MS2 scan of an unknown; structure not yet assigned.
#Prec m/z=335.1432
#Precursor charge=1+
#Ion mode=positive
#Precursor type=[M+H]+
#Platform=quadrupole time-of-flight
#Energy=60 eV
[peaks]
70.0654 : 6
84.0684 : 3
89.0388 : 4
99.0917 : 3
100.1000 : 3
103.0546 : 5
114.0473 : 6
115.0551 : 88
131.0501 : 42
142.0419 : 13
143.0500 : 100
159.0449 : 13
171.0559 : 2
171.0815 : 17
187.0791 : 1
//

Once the [M+H]+ adduct is accounted for, M = 335.1432 - 1.0073 = 334.1359 Da.
Of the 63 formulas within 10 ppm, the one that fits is C17H22N2O3S (+2.4 ppm, RDBE 8).
Main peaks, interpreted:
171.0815 C12H11O+, loss of C5H12N2O2S
143.0500 C10H7O+, loss of C7H16N2O2S
142.0419 C10H6O+, loss of C7H17N2O2S
115.0551 C9H7+, loss of C8H16N2O3S
114.0473 C9H6+, loss of C8H17N2O3S
99.0917 C5H11N2+, loss of C12H12O3S
70.0654 C4H8N+, loss of C13H15NO3S
Structure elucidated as CCOc1ccc2cc(S(=O)(=O)N3CCN(C)CC3)ccc2c1; its formula is C17H22N2O3S.
